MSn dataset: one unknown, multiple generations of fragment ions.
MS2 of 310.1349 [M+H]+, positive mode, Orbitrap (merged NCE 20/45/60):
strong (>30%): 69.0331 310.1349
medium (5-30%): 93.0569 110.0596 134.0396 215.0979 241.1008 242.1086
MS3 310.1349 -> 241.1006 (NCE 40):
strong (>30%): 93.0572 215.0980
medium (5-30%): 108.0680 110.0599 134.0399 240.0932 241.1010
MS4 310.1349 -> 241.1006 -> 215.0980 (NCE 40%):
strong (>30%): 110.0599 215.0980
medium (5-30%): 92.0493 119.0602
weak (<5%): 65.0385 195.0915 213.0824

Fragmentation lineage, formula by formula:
C18H17FN3O+ -(C4H5O)-> C14H12FN3+ -(CN)-> C13H12FN2+
Question: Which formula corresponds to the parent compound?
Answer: C18H16FN3O
Question: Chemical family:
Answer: Azoles / Imidazoles
Question: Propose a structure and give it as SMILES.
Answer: c1(C)ccn2c(NC(=O)C3CC3)c(-c3ccc(F)cc3)nc2c1
